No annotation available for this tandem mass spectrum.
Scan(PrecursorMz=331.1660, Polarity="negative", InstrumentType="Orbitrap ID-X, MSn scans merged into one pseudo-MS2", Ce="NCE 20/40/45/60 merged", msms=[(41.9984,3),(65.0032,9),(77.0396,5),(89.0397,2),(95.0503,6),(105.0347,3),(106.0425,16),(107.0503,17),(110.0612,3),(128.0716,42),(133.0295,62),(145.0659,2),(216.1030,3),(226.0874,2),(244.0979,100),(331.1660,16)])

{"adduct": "[M-H]-", "formula": "C18H24N2O4", "smiles": "O=C(Cc1cccc(O)c1)N1CCC(C(=O)N2CCOCC2)CC1"}
